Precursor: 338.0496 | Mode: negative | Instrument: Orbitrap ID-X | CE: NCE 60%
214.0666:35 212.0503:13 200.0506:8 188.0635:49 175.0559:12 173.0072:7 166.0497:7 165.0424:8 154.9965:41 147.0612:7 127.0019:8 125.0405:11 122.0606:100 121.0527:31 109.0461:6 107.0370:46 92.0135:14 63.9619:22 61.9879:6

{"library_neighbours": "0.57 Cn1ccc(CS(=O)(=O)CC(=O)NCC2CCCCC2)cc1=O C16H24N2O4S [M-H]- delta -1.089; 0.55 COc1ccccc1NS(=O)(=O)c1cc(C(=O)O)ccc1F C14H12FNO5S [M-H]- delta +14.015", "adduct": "[M-H]-", "neutral_mass": "339.0577", "candidate_formulas": "C11H19ClN3O3PS (-1.3 ppm), C16H15F2NOS2 (+1.7 ppm), C15H14FNO5S (-2.3 ppm); 48 CHNOPSFCl formulas within 5 ppm", "formula": "C15H14FNO5S", "fragments": "122.0606 C7H8NO-, 121.0527 C7H7NO-, 107.0370 C6H5NO-", "smiles": "COc1cc(NS(=O)(=O)c2cc(F)ccc2C)ccc1C(=O)O"}
